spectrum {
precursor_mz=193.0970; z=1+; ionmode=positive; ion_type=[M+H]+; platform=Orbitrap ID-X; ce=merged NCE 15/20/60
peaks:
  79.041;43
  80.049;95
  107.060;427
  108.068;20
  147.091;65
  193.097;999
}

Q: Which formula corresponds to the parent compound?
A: C10H12N2O2
Q: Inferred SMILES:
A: c1cnccc1N1CCC(C(=O)O)C1
